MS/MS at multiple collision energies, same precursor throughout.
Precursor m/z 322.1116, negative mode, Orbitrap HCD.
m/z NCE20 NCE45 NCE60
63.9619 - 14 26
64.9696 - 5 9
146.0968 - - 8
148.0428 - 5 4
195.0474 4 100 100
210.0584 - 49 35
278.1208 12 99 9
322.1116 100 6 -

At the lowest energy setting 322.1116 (C16H20NO4S-) is the base peak; at the highest, 195.0474 (C10H11O2S-) is.
{"adduct": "[M-H]-", "formula": "C16H21NO4S", "smiles": "O=C(O)C1CCN(S(=O)(=O)c2ccc3c(c2)CCCC3)CC1"}
